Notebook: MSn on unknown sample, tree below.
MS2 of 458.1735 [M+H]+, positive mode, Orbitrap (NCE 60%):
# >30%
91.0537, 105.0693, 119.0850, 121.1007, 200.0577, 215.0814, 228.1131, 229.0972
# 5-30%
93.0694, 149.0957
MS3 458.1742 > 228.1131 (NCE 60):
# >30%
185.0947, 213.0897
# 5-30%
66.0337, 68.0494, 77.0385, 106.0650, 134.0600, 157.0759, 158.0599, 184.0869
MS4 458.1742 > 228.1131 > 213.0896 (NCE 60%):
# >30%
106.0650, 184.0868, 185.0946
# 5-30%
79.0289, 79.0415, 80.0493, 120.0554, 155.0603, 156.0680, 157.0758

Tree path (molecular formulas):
C23H28N3O5S+ -(C10H14O4S)-> C13H14N3O+ -(CH3)-> C12H11N3O+
Q: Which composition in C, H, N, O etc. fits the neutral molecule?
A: C23H27N3O5S
Q: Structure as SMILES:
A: COc1ccc(-c2ccc(=O)n(CCNS(=O)(=O)c3cc(C)c(OC)c(C)c3C)n2)cc1
